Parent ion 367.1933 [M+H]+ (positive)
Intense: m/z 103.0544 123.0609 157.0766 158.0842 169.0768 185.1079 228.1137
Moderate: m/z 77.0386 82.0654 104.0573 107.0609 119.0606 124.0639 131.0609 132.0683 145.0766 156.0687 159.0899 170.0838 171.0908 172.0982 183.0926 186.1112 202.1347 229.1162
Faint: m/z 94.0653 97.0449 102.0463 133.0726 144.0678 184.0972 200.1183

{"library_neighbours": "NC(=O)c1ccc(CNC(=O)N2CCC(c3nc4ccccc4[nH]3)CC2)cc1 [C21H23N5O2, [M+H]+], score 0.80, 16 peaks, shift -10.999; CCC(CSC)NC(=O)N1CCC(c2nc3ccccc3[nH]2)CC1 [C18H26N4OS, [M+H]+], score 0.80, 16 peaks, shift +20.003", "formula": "C21H23FN4O", "fragments": "228.1137 C13H14N3O+; 185.1079 C12H13N2+; 170.0838 C11H10N2+; 158.0842 C10H10N2+; 157.0766 C10H9N2+; 123.0609 C8H8F+; 103.0544 C8H7+; 77.0386 C6H5+", "name": "4-(1H-1,3-benzodiazol-2-yl)-N-[1-(4-fluorophenyl)ethyl]piperidine-1-carboxamide", "smiles": "CC(NC(=O)N1CCC(c2nc3ccccc3[nH]2)CC1)c1ccc(F)cc1", "instrument": "Bruker timsTOF Pro 2", "collision_energy": "60 eV", "ccs": "180.2"}
